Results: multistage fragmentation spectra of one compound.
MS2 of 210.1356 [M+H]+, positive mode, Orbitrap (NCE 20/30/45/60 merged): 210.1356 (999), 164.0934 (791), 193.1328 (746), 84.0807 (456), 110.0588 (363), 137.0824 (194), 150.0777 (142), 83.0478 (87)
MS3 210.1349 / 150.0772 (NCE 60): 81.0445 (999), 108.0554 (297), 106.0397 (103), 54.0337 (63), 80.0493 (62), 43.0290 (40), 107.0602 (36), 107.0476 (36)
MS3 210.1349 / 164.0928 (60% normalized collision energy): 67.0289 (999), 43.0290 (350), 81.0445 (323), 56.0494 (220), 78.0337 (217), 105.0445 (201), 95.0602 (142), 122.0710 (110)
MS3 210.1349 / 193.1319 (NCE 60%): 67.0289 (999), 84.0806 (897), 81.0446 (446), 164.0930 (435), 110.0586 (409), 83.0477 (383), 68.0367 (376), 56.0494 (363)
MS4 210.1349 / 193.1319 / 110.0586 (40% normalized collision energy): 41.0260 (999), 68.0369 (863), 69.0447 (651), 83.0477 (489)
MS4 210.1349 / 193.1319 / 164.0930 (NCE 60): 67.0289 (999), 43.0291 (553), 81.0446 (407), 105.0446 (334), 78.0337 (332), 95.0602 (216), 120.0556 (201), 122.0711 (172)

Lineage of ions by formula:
C9H16N5O+, minus C3H8O gives C6H8N5+
C9H16N5O+, minus C2H6O gives C7H10N5+
C9H16N5O+, minus HO gives C9H15N5+, minus C5H9N gives C4H6N4+
C9H16N5O+, minus HO gives C9H15N5+, minus C2H5 gives C7H10N5+
What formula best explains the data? C9H15N5O. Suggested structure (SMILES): N=c1nc(N2CCCCC2)cc(N)n1O. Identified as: minoxidil.
